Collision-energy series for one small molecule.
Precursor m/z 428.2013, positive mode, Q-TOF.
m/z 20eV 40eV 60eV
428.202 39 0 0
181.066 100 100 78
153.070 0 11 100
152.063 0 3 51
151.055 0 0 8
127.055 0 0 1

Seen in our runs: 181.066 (C13H9O+) tops the low-energy scan, 153.070 (C12H9+) tops the high-energy scan.
1. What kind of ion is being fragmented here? [M+H]+
2. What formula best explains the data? C23H29N3O3S
3. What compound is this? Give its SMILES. O=C(c1ccc(-c2ccccc2)cc1)N1CCN(S(=O)(=O)N2CCCCCC2)CC1
